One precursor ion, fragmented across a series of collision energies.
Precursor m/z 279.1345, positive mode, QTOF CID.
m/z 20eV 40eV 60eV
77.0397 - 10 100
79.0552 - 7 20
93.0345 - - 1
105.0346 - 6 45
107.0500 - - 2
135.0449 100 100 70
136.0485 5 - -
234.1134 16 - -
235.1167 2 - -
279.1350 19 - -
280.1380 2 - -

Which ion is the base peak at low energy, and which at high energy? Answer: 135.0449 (C8H7O2+) and 77.0397 (C6H5+), respectively.
Adduct	[M+H]+
Fragments	234.1134 C13H16NO3+, 135.0449 C8H7O2+, 105.0346 C7H5O+, 79.0552 C6H7+, 77.0397 C6H5+
Formula	C14H18N2O4
Smiles	C(c1cccc2c1OCO2)N1CCOC(C)C1C(N)=O
